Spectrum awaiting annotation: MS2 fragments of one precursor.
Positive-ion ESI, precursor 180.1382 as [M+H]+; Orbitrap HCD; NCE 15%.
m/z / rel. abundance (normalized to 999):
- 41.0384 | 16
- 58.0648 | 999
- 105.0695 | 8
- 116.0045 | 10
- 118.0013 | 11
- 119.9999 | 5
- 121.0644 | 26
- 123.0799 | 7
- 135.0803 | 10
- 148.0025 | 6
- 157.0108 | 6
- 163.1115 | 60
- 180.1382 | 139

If [M+H]+ is correct, the neutral compound is 180.1382 - 1.0073 = 179.1309 Da.
C11H17NO is the only composition matching at 5 ppm (delta -0.5 ppm, RDBE 4).
How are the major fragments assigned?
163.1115 C11H15O+, loss of ammonia (H3N)
58.0648 C3H8N+, loss of C8H10O
Assign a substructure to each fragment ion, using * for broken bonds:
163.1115 *C(C)COc1c(C)cccc1C
58.0648 *CC(C)N
Answer: Mexiletine; C11H17NO; Cc1cccc(C)c1OCC(C)N
Compound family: Phenol ethers
